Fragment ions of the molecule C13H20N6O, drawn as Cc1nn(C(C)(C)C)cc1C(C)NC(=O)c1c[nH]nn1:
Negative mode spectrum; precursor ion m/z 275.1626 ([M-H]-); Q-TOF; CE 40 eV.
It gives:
strong (>30%): 111.0305
medium (5-30%): 68.0244 107.0607 147.0682 203.0687 219.0986 275.1638
weak (<5%): 81.0442 108.0558 137.0458
CCS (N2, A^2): 176.7
